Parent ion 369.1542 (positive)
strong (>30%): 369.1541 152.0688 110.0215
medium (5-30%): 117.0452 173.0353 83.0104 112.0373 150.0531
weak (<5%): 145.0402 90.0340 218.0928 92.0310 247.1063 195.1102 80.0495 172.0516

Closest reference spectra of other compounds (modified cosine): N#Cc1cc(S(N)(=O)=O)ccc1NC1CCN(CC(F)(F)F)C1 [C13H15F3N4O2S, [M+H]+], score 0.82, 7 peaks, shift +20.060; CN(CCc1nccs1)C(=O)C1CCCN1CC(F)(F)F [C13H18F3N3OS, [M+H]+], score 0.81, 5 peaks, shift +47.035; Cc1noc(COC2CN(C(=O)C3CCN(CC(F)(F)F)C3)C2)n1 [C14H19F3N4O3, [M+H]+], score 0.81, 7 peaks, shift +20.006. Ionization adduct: [M+H]+. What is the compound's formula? C17H19F3N4O2. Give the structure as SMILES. CCN(C(=O)c1coc(-c2cccnc2)n1)C1CCN(CC(F)(F)F)C1. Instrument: Bruker timsTOF Pro 2. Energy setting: 20/40/60 eV combined. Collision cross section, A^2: 183.8.
